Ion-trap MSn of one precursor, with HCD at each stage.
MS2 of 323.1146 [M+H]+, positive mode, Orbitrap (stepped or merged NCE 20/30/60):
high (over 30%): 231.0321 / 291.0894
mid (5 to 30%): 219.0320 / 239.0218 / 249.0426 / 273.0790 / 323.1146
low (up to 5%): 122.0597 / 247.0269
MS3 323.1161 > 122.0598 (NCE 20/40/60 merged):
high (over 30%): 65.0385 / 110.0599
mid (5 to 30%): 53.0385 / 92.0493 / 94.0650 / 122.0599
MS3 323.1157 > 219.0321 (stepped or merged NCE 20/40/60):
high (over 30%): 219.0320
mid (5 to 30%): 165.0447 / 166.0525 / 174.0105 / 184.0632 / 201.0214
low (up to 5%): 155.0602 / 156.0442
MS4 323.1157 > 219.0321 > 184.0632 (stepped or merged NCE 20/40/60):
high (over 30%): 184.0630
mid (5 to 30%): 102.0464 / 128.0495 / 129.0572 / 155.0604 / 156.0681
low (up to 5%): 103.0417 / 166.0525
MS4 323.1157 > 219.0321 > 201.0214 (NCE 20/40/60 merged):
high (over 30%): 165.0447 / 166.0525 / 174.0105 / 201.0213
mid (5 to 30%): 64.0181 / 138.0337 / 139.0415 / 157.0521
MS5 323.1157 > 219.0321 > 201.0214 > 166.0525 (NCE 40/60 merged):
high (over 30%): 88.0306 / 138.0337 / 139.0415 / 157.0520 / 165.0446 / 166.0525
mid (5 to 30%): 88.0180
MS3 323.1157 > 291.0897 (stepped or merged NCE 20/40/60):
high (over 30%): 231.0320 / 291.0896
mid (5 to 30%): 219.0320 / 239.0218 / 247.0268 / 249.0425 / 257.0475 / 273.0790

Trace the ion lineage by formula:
C16H20ClN2O3+ -(C5H12O2)-> C11H8ClN2O+ -(Cl)-> C11H8N2O+
C16H20ClN2O3+ -(C5H12O2)-> C11H8ClN2O+ -(H2O)-> C11H6ClN2+ -(Cl)-> C11H6N2+
C16H20ClN2O3+ -(CH4O)-> C15H16ClN2O2+
1. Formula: C16H19ClN2O3
2. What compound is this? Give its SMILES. COC(=O)c1c(NCCC(C)C)c2cccc(Cl)c2[nH]c1=O
3. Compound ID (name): METHYL 8-CHLORO-4-[(3-METHYLBUTYL)AMINO]-2-OXO-1,2-DIHYDROQUINOLINE-3-CARBOXYLATE
